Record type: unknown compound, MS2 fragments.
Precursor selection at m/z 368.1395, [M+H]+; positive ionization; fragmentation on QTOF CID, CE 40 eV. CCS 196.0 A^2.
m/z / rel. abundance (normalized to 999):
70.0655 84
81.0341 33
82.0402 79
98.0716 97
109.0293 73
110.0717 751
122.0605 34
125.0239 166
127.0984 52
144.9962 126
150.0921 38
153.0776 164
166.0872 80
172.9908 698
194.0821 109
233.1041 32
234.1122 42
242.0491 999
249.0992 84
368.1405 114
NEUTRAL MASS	367.1314
PRECURSOR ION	C15H22N5O4S+
FRAGMENTS	172.9908 C6H5O4S+; 153.0776 C6H9N4O+; 110.0717 C5H8N3+
DIAGNOSTIC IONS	70.0655 = pyrrolinium (proline/pyrrolidine immonium)
FORMULA	C15H21N5O4S
RDBE	8
GROUPS	amide, sulfonamide, pyrrolidine, furan
SMILES	CCn1cnnc1CNC(=O)c1cc(S(=O)(=O)N2CCCC2)c(C)o1
